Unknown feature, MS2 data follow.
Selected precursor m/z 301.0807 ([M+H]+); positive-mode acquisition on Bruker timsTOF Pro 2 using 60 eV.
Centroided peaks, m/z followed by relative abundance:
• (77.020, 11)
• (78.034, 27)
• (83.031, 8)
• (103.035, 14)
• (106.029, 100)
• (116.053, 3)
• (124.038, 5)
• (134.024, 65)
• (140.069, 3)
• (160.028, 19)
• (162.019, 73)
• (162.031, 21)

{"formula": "C13H11F3N2O3", "smiles": "C1CCN(C(=O)c2ccc3oc(=O)[nH]c3c2)C1C(F)(F)F", "name": "5-[(2S)-2-(trifluoromethyl)pyrrolidine-1-carbonyl]-2,3-dihydro-1,3-benzoxazol-2-one"}
